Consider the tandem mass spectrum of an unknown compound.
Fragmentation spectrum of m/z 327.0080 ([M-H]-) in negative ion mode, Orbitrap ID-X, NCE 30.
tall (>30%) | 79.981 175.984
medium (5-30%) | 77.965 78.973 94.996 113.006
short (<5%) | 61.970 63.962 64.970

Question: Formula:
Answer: C10H11F3N2O3S2
Question: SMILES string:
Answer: NS(=O)(=O)c1ccc(CC(=O)NC2(C(F)(F)F)CC2)s1
